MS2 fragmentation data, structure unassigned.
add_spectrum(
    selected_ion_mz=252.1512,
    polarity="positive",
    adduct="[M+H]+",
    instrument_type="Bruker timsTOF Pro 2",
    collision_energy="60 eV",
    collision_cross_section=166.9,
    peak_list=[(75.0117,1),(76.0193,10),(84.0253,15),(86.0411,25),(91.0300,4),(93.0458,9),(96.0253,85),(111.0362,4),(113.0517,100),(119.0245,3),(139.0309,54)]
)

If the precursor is [M+H]+, then M = 252.1512 - 1.0073 = 251.1439 Da.
Formula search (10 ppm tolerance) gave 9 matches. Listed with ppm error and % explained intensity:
C13H18FN3O +2.1 ppm, 100%
C6H15F2N9 +8.3 ppm, 46%
C8H21N5O2S +9.3 ppm, 79%
Selected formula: C13H18FN3O (error +2.1 ppm, RDBE 6).
Explained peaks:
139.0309 C6H4FN2O+, loss of C7H15N
119.0245 C6H3N2O+, loss of C7H16FN
113.0517 C5H6FN2+, loss of C8H13NO
111.0362 C5H4FN2+, loss of C8H15NO
96.0253 C5H3FN+, loss of C8H16N2O
Result: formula C13H18FN3O, SMILES O=C(Nc1cncc(F)c1)NC1CCCCCC1
